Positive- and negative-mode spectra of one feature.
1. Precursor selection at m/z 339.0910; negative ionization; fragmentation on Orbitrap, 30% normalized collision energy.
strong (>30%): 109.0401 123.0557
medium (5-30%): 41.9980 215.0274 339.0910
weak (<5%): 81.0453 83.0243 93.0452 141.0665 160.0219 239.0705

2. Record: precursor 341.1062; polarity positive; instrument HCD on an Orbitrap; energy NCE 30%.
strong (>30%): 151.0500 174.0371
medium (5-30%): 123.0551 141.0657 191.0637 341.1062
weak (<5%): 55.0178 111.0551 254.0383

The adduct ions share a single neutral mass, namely 340.0983 from 339.0910 as [M-H]-; 340.0989 from 341.1062 as [M+H]+.
1. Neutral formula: C17H16N4O2S
2. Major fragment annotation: from the [M+H]+ precursor, 191.0637 C10H11N2S+, 174.0371 C10H8NS+, 151.0500 C7H7N2O2+, 123.0551 C6H7N2O+
3. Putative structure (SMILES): Cc1cc(=O)n(CC(=O)NCc2cccnc2-c2cccs2)cn1
